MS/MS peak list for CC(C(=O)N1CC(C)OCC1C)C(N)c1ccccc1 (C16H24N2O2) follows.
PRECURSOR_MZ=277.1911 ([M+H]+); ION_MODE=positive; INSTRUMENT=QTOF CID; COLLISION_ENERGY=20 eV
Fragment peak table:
strong (>30%): 142.087 [C7H12NO2+]
medium (5-30%): 84.045 [C4H6NO+] 106.066 [C7H8N+] 277.192 [C16H25N2O2+] 172.134 [C9H18NO2+]
weak (<5%): 260.165 [C16H22NO2+] 114.092 [C6H12NO+] 116.108 [C6H14NO+] 154.124 [C9H16NO+]
